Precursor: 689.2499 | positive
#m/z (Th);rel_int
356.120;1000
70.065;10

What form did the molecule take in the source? [2M+Na]+. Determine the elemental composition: C14H18F3N3O3. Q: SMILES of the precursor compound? O=C(CCOCC(F)(F)F)N1CCCC1c1noc(C2CC2)n1. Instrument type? Bruker timsTOF Pro 2. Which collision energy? 20/40/60 eV combined. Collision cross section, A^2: 242.3.
